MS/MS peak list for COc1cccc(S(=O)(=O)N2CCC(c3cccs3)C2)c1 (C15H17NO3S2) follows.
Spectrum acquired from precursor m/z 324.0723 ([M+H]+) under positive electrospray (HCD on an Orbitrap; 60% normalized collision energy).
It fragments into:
peak_mz = np.array([137.0425,135.0265,125.0601,107.0496,103.0545,97.0109,95.0494,92.0259,79.0544,58.9951])
int = np.array([47,14,100,15,25,63,41,19,14,20])
label = ["C8H9S+","C8H7S+","","C7H7O+","","C5H5S+","C6H7O+","C6H4O+","C6H7+",""]
